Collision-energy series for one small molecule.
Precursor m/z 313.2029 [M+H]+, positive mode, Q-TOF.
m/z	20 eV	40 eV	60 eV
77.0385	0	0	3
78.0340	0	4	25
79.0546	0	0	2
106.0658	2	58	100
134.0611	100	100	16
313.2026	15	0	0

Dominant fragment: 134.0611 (C8H8NO+) at low energy, 106.0658 (C7H8N+) at high energy.
Annotate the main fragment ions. 134.0611 C8H8NO+, 106.0658 C7H8N+, 78.0340 C5H4N+. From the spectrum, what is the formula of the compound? C18H24N4O. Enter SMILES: CC(C)(C)c1cc2n(n1)CCN(C(=O)CCc1ccccn1)C2. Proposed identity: 1-{2-tert-butyl-4H,5H,6H,7H-pyrazolo[1,5-a]pyrazin-5-yl}-3-(pyridin-2-yl)propan-1-one.
